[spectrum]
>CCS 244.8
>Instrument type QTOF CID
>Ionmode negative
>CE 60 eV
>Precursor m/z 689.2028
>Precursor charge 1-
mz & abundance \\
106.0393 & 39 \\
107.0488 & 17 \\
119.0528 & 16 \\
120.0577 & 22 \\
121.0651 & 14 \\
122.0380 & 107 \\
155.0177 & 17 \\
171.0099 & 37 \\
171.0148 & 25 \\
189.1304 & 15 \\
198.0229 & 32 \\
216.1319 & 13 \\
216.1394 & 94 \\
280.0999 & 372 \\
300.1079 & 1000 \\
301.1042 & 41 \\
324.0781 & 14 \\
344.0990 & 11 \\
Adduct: [2M-H]-
Formula: C15H20FNO5S
Precursor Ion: C30H39F2N2O10S2-
Fragments: 300.1079 C14H19FNO3S-
Smiles: Cc1cc(C(=O)O)c(F)c(S(=O)(=O)N2CC(C)C(C)(CO)C2)c1
